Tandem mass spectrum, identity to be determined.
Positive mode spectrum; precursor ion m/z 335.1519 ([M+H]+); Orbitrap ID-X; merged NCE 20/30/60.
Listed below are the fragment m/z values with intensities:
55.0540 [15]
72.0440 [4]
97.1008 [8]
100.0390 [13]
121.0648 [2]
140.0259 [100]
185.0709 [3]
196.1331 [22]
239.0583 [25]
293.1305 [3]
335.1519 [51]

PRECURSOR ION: C18H24ClN2O2+
FORMULA: C18H23ClN2O2
SMILES: CC1CCC(NC(=O)C2CC(=O)N(c3ccc(Cl)cc3)C2)CC1
